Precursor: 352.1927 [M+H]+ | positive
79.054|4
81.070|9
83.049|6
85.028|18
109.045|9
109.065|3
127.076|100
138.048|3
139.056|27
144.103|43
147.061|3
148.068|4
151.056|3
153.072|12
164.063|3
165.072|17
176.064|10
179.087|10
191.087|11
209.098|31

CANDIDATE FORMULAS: C19H26FNO4 (+2.4 ppm), C13H27FN5O3P (+5.3 ppm), C20H27F2NS (+6.3 ppm), C17H25F4NO2 (+9.3 ppm); 35 CHNOPSFCl formulas within 10 ppm
FORMULA: C19H26FNO4
PRECURSOR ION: C19H27FNO4+
SMILES: COc1cccc(C2(NC(=O)CCC3CCCO3)CCOCC2)c1F
NAME: N-[4-(2-fluoro-3-methoxyphenyl)oxan-4-yl]-3-(oxolan-2-yl)propanamide
INSTRUMENT: Bruker timsTOF Pro 2
COLLISION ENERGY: 20/40/60 eV combined
CCS: 181.3
